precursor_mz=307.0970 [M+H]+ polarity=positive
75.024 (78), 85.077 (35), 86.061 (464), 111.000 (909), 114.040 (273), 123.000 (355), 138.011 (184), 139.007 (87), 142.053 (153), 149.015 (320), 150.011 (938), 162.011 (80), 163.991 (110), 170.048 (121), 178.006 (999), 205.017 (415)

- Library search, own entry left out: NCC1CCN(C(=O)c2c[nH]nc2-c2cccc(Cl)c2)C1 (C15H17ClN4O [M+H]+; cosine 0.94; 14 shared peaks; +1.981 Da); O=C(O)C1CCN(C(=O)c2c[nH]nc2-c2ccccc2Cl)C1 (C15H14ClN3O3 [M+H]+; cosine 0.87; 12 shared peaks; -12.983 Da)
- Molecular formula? C14H15ClN4O2
- What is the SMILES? NC(=O)CCCNC(=O)c1c[nH]nc1-c1cccc(Cl)c1
- Instrument: Bruker timsTOF Pro 2
- Collision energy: 60 eV
